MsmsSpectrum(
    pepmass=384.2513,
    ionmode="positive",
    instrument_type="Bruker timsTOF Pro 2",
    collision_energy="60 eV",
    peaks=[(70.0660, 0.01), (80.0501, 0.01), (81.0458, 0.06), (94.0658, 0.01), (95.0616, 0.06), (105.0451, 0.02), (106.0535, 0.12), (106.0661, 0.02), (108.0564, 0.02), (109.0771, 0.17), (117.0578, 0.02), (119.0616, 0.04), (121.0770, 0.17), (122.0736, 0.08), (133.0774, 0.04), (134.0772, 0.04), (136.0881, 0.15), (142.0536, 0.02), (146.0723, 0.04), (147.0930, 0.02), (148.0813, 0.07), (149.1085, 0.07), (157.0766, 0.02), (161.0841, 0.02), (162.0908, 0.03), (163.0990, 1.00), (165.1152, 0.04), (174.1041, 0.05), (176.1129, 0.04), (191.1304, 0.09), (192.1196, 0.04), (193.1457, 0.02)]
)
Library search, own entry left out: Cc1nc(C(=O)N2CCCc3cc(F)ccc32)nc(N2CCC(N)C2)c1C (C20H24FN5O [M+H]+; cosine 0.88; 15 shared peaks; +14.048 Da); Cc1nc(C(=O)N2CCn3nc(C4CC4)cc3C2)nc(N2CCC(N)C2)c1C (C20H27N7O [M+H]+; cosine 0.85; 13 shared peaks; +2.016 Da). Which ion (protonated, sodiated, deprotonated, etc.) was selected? [M+H]+. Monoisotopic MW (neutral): 383.2434. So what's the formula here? C20H29N7O. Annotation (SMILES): Cc1nc(C(=O)N2CCC(c3ccn(C)n3)CC2)nc(N2CCC(N)C2)c1C. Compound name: (3R)-1-{5,6-dimethyl-2-[4-(1-methyl-1H-pyrazol-3-yl)piperidine-1-carbonyl]pyrimidin-4-yl}pyrrolidin-3-amine.
